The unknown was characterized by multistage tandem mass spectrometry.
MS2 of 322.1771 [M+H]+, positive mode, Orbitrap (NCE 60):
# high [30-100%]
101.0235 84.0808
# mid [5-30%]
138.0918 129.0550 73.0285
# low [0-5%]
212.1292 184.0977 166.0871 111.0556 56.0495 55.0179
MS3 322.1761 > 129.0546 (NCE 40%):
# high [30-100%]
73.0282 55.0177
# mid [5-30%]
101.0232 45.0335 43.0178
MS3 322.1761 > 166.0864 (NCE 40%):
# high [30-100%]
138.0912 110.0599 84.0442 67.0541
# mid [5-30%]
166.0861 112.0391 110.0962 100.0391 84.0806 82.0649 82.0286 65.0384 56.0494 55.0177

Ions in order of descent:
C16H24N3O4+ -(C10H15N3O)-> C6H9O3+
C16H24N3O4+ -(C7H12N2O2)-> C9H12NO2+
Question: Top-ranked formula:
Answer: C16H23N3O4
Question: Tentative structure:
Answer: CCOC(=O)CCC(=O)N1CCCC(Oc2ccnc(C)n2)C1
